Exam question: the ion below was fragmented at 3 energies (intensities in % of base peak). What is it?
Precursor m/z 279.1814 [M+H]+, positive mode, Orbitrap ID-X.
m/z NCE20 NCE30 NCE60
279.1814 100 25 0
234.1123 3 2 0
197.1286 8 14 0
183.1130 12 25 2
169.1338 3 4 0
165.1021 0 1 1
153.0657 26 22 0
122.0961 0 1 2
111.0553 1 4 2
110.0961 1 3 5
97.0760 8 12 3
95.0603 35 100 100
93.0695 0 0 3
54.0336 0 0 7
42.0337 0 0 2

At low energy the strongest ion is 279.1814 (C14H23N4O2+), but at high energy 95.0603 (C5H7N2+) outgrows it.
Exercise: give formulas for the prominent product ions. 197.1286 C10H17N2O2+; 183.1130 C9H15N2O2+; 153.0657 C7H9N2O2+; 97.0760 C5H9N2+; 95.0603 C5H7N2+
What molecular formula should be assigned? C14H22N4O2
Canonical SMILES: C(OCc1nccn1C)C(=O)NC12CCCC1NCC2
Any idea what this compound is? 2-[(1-methyl-1H-imidazol-2-yl)methoxy]-N-{octahydrocyclopenta[b]pyrrol-3a-yl}acetamide
